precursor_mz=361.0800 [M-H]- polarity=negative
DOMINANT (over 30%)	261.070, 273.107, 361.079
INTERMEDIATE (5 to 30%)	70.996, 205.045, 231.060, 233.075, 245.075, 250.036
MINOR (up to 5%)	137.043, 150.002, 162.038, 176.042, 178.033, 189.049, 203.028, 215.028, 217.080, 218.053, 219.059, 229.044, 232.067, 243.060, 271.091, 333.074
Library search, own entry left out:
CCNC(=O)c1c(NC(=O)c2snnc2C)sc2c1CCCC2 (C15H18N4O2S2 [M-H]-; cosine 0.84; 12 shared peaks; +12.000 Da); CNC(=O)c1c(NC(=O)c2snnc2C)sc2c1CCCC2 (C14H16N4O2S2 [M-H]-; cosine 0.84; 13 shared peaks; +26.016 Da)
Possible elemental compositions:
C16H18N4O2S2 (+0.4 ppm), C24H14N2S (-1.4 ppm), C11H18F3N2O6P (+5.0 ppm), C12H24ClO8P (-6.8 ppm), C11H16ClFN8OS (+9.0 ppm); 131 CHNOPSFCl formulas within 10 ppm
Formula:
C16H18N4O2S2
What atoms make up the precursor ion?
C16H17N4O2S2-
Suggested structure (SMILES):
C=CCNC(=O)c1c(NC(=O)c2snnc2C)sc2c1CCCC2
Instrument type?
Bruker timsTOF Pro 2
Energy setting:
stepped 20/40/60 eV
Collision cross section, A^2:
184.3
